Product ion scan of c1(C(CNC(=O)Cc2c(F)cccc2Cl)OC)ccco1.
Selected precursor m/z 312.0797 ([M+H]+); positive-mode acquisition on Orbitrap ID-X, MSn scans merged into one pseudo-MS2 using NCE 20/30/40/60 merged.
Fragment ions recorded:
55.0541/17 C4H7+;65.0384/16 C5H5+;67.0415/28 C4H5N+;67.0540/29 C5H7+;82.0649/56 C5H8N+;110.0596/100 C6H8NO+;143.0056/49 C7H5ClF+;280.0536/30 C14H12ClFNO2+
